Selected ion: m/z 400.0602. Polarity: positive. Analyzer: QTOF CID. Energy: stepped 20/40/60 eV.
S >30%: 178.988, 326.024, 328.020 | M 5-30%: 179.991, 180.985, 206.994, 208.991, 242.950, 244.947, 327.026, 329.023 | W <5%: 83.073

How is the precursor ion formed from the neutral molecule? [M+H]+. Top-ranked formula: C15H17ClF3NO4S. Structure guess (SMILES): CCOC(=O)C1CCCCN1S(=O)(=O)c1ccc(Cl)c(C(F)(F)F)c1. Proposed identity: ethyl 1-[4-chloro-3-(trifluoromethyl)benzenesulfonyl]piperidine-2-carboxylate.
